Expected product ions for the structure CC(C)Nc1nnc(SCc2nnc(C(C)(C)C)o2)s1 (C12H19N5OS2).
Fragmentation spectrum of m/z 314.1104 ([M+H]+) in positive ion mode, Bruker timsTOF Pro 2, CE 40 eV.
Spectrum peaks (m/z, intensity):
101.018 19
102.013 100 C2H4N3S+
114.013 29
114.997 17 C3H3N2OS+
125.072 12 C6H9N2O+
132.977 36
140.095 62
143.065 59 C6H11N2S+
144.060 65 C5H10N3S+
145.985 20 C3H4N3S2+
171.060 90 C7H11N2OS+
175.024 34
183.060 12
239.084 26
266.108 16
281.131 30
Ion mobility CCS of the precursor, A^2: 179.9
